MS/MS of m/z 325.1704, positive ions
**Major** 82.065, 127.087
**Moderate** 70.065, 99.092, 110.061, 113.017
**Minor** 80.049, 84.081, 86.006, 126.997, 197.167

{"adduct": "[M+H]+", "formula": "C15H24N4O2S", "fragments": "127.087 C6H11N2O+; 99.092 C5H11N2+; 82.065 C5H8N+", "smiles": "CCC(C)(C)NC(=O)CN1CCCC1C(=O)Nc1nccs1", "instrument": "Bruker timsTOF Pro 2", "collision_energy": "60 eV", "ccs": "180.0"}
